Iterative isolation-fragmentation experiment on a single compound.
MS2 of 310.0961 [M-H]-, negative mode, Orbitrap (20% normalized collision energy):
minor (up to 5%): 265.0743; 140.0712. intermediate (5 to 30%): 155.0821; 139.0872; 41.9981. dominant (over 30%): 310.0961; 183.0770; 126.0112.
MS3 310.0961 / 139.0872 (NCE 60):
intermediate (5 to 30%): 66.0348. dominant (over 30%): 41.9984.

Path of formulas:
C14H17ClN3O3-, minus C7H6ClNO2 gives C7H11N2O-
Question: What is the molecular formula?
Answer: C14H18ClN3O3
Question: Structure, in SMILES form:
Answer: NC(=O)C1(O)CCCN(CC(=O)Nc2ccccc2Cl)C1
